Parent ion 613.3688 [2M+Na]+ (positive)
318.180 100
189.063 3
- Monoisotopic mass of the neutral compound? 295.1896
- What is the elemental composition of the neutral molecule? C15H25N3O3
- Assigned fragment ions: 318.180 C15H25N3NaO3+
- Give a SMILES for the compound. CCC1(C)CN(C(=O)Nc2cc(C(C)(C)C)on2)CCO1
- Instrument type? Bruker timsTOF Pro 2
- CE: 40 eV
- CCS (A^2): 265.1
